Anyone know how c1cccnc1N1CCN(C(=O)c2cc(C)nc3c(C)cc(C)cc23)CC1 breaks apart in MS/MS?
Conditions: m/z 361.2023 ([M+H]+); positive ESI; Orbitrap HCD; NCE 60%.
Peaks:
strong [> 30 %]: 170.0963, 172.1120
medium [5–30 %]: 147.0914, 155.0727, 171.1041, 186.1276, 198.0912, 213.1386, 241.1336
weak [≤ 5 %]: 121.0758, 143.0854, 197.1073
